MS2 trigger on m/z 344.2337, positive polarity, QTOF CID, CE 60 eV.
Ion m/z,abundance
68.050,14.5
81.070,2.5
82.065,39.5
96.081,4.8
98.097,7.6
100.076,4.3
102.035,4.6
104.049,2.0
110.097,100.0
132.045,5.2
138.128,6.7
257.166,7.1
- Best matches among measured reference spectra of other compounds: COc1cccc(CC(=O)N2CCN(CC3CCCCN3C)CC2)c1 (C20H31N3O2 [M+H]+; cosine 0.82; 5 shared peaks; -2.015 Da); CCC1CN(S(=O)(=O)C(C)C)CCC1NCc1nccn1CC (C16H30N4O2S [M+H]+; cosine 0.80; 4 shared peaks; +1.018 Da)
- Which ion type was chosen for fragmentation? [M+H]+
- Formula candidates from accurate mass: C20H29N3O2 (+1.3 ppm), C13H26FN9O (+5.8 ppm), C15H27F2N7 (-9.3 ppm); 21 CHNOPSFCl formulas within 10 ppm
- Molecular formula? C20H29N3O2
- Diagnostic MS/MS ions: 100.076 = methylene-morpholinium
- In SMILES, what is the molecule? N#Cc1ccc(OCCCN2CCC(CN3CCOCC3)CC2)cc1
